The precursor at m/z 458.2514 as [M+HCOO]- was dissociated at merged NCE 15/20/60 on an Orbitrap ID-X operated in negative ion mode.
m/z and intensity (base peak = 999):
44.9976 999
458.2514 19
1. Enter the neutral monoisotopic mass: 413.2539
2. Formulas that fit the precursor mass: C21H39N3OS2 (-0.6 ppm), C19H41FNO3PS (+0.8 ppm), C21H31N7O2 (-1.8 ppm), C23H34F3NO2 (-2.3 ppm), C19H30F3N7 (+4.2 ppm); 28 CHNOPSFCl formulas within 5 ppm
3. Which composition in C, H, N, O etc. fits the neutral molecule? C21H31N7O2
4. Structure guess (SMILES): CCOc1ccc(-n2nnnc2CN2CCN(C(=O)NC3CCCCC3)CC2)cc1
